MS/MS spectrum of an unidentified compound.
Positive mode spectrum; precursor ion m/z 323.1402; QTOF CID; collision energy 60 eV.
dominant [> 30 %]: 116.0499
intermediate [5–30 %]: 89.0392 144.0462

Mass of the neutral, [M+H]+ basis: 323.1402 - 1.0073 = 322.1329 Da
47 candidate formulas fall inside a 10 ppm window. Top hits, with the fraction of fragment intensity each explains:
C16H19FN2O4 +0.1 ppm, 100%
C12H18N8OS +1.5 ppm, 100%
C19H18N2O3 +3.7 ppm, 100%
C14H19ClN6O +6.3 ppm, 100%
C16H22N2O3S -6.8 ppm, 100%
Rather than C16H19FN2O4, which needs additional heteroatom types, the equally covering C19H18N2O3 is selected (+3.7 ppm, RDBE 12).
Peak-by-peak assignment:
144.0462 C9H6NO+, loss of C10H13NO2
116.0499 C8H6N+, loss of C11H13NO3
89.0392 C7H5+, loss of C12H14N2O3
Each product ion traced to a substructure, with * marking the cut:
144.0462 *C(=O)c1cccc2[nH]ccc12
116.0499 *c1cccc2[nH]ccc12
Hence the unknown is O=C(c1cccc2[nH]ccc12)N1CCOC(c2cccc(O)c2)C1, corresponding to C19H18N2O3.
